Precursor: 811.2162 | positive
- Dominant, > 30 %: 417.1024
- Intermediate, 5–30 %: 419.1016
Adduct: [2M+Na]+
Neutral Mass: 394.1133
Formula: C17H22N4O3S2
Precursor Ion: C34H44N8NaO6S4+
Fragments: 417.1024 C17H22N4NaO3S2+
Instrument: Bruker timsTOF Pro 2
Collision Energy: 20/40/60 eV combined
Ccs: 258.0
